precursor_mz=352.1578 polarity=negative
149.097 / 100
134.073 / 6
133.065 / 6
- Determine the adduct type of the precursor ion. [M-H]-
- Monoisotopic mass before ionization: 353.1661
- Which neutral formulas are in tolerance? C18H27NO4S (-2.8 ppm), C12H25FN5O4P (+6.4 ppm), C21H23NO4 (+6.7 ppm); 44 CHNOPSFCl formulas within 10 ppm
- What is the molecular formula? C18H27NO4S
- Groups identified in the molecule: amide; sulfone; benzene ring
- Please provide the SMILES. CC(C)(C)c1cccc(OCCNC(=O)C2CCS(=O)(=O)CC2)c1
- MS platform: Bruker timsTOF Pro 2
- Energy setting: 40 eV
- CCS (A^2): 188.6
